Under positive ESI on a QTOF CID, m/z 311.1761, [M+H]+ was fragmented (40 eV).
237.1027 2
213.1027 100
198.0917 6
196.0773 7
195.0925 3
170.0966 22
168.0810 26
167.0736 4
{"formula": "C19H22N2O2", "fragments": "213.1027 C13H13N2O+, 170.0966 C12H12N+, 168.0810 C12H10N+", "smiles": "COCC(NC(=O)c1cncc(-c2cccc(C)c2)c1)C1CC1"}
